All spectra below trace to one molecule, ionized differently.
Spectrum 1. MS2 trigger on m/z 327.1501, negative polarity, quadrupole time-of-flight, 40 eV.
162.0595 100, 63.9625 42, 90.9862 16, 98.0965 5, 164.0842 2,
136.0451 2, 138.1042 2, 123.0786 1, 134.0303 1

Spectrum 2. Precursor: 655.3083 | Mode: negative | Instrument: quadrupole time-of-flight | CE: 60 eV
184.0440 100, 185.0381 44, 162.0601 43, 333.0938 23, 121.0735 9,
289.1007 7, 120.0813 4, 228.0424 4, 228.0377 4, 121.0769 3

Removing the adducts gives 328.1574 from 327.1501 as [M-H]-, 328.1578 from 655.3083 as [2M-H]-.
Formula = C14H24N4O3S
Fragments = from the [2M-H]- precursor, 185.0381 C7H9N2O2S-; 162.0601 C6H12NO2S-
Smiles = CC1CN(C(=O)Nc2cn(C)nc2C(C)C)CCS(=O)(=O)C1
